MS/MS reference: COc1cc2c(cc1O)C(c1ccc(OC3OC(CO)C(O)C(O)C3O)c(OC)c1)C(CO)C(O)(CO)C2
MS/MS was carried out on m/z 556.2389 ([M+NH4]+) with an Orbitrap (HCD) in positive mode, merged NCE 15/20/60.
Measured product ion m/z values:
| m/z | rel. int. |
|---|---|
| 359.149 | 194 |
| 341.138 | 999 |
| 323.128 | 169 |
| 217.086 | 149 |
| 189.091 | 92 |
| 187.075 | 229 |
| 175.075 | 80 |
| 137.060 | 380 |
